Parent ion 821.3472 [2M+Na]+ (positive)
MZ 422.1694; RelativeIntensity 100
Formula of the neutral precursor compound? C21H25N3O5
Which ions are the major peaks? 422.1694 C21H25N3NaO5+
DBE: 11
MS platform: Bruker timsTOF Pro 2
Which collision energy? 20/40/60 eV combined
CCS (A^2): 266.0
